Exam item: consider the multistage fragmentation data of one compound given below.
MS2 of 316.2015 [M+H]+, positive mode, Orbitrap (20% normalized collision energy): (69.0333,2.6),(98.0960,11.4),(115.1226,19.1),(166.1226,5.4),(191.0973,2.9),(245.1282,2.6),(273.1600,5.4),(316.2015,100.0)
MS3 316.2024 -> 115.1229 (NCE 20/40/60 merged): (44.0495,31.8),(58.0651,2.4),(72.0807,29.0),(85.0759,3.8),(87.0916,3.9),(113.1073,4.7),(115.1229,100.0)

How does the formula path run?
C18H26N3O2+ -(C12H11NO2)-> C6H15N2+
formula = C18H25N3O2
smiles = CCN1CCN(C(=O)Cc2cccc(N3CCCC3=O)c2)CC1
